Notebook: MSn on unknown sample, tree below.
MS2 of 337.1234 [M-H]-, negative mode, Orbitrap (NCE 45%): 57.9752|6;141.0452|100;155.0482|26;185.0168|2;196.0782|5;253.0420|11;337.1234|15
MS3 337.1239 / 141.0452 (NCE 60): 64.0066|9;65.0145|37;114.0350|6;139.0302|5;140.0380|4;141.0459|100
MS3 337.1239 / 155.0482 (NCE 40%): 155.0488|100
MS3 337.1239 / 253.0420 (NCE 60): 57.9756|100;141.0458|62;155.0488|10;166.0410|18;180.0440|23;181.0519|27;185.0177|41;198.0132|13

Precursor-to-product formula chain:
C17H17N6S-, minus C5H10N gives C12H7N5S-
Anyone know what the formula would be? C17H18N6S. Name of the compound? 2-[3-(piperidin-1-ylmethyl)[1,2,4]triazolo[3,4-b][1,3,4]thiadiazol-6-yl]-1H-indole. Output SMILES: c1ccc2[nH]c(-c3nn4c(CN5CCCCC5)nnc4s3)cc2c1.
